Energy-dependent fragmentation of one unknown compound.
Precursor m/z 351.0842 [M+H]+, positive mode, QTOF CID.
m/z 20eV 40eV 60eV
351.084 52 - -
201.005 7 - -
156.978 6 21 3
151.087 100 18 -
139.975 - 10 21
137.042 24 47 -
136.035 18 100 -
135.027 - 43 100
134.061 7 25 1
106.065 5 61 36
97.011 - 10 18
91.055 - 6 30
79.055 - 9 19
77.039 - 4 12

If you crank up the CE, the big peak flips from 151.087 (C8H11N2O+) to 135.027 (C8H7S+).
Question: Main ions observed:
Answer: 156.978 C6H5OS2+, 151.087 C8H11N2O+, 139.975 C6H4S2+, 137.042 C8H9S+, 136.035 C8H8S+, 135.027 C8H7S+, 134.061 C8H8NO+, 106.065 C7H8N+
Question: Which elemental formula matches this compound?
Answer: C16H18N2O3S2
Question: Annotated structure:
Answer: CCc1cccc(C(=O)NC2CC(C)S(=O)(=O)c3sccc32)n1
